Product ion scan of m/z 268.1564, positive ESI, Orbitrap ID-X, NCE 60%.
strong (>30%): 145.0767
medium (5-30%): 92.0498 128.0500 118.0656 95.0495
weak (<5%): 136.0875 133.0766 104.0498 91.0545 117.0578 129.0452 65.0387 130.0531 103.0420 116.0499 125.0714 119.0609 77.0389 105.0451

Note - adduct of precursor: [M+H]+. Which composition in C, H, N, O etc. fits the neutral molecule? C15H17N5. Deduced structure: Cc1cc(C)nc(NCc2nc3ccccc3n2C)n1.
